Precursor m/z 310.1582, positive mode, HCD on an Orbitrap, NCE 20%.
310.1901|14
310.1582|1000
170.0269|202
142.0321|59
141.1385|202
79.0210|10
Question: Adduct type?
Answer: [M+H]+
Question: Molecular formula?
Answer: C15H23N3O2S
Question: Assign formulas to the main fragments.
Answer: 170.0269 C7H8NO2S+, 142.0321 C6H8NOS+, 141.1385 C8H17N2+
Question: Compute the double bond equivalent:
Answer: 6
Question: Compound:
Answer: 3-(2-{[1,3'-bipyrrolidin]-1'-yl}-2-oxoethyl)-4,5-dimethyl-2,3-dihydro-1,3-thiazol-2-one
Question: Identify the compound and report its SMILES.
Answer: Cc1sc(=O)n(CC(=O)N2CCC(N3CCCC3)C2)c1C
